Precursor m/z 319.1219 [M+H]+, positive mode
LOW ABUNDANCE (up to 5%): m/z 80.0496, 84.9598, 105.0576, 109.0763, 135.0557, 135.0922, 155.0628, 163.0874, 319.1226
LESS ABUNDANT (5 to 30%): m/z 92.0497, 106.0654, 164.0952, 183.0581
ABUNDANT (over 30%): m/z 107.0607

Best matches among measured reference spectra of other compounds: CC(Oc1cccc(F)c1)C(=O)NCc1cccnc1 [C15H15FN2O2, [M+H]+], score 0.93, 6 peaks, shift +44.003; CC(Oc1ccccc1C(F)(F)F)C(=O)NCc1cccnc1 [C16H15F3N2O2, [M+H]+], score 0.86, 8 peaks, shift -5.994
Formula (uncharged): C17H19ClN2O2
Write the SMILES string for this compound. Cc1cc(OC(C)C(=O)NCc2cccnc2)cc(C)c1Cl
Assigned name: 2-(4-chloro-3,5-dimethylphenoxy)-N-(pyridin-3-ylmethyl)propanamide
Instrument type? Orbitrap ID-X
CE: NCE 45%
